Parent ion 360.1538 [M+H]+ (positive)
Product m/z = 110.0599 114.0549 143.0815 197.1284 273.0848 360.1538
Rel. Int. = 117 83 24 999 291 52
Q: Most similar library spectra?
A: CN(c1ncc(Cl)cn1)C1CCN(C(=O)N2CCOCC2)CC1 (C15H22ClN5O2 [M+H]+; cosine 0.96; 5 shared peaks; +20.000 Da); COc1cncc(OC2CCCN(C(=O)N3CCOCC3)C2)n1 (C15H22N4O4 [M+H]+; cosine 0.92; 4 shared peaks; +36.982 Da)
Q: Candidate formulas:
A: C16H20F3N3O3 (+2.4 ppm), C14H22F5N3S (+3.0 ppm), C15H31Cl2NO2S (+3.5 ppm), C12H19F2N9S (+3.6 ppm); 34 CHNOPSFCl formulas within 5 ppm
Q: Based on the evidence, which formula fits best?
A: C16H20F3N3O3
Q: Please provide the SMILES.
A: O=C(N1CCOCC1)N1CCC(COc2cccc(C(F)(F)F)n2)C1
Q: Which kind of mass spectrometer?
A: Orbitrap ID-X
Q: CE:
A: 20% (normalized)
